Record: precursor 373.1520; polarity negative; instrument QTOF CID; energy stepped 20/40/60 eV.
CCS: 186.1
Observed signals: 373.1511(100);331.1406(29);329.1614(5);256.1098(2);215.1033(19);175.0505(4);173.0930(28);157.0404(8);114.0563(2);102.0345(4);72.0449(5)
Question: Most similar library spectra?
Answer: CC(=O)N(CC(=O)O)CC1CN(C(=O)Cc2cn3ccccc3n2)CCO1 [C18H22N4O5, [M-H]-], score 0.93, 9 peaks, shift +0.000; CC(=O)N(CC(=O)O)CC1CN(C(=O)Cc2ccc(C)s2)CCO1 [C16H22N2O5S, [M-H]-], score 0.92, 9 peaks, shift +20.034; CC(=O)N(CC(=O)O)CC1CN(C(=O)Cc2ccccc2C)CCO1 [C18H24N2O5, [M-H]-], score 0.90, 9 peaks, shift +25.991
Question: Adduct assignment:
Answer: [M-H]-
Question: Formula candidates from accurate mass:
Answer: C18H22N4O5 (+0.7 ppm), C17H26O9 (+4.3 ppm), C16H33ClFO2PS (-5.0 ppm); 94 CHNOPSFCl formulas within 10 ppm
Question: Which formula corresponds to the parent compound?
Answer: C18H22N4O5
Question: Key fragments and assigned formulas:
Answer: 331.1406 C16H19N4O4-, 215.1033 C9H15N2O4-, 173.0930 C7H13N2O3-, 157.0404 C9H5N2O-, 72.0449 C3H6NO-
Question: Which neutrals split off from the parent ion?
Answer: C2H2O (ketene) to 331.1406
Question: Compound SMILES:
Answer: n1cc(CC(=O)N2CCOC(CN(CC(=O)O)C(C)=O)C2)c2ccccn12
